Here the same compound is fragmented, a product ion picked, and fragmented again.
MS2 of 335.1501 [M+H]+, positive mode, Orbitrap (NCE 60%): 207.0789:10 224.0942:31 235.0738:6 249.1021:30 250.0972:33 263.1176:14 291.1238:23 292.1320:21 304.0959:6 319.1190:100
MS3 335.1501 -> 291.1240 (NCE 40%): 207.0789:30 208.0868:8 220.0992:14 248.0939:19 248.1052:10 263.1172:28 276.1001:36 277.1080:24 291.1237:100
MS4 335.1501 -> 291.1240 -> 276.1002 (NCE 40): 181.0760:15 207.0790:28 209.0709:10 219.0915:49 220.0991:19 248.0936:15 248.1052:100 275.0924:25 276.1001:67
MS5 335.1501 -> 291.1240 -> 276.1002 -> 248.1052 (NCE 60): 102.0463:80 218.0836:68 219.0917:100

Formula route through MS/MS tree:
C19H19N4O2+ -(C2H4O)-> C17H15N4O+ -(CH3)-> C16H12N4O+ -(CO)-> C15H12N4+
1. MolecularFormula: C19H18N4O2
2. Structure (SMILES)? COc1ccc(-c2nc3ccc(C4=NNC(=O)CC4C)cc3[nH]2)cc1
3. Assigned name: pimobendan
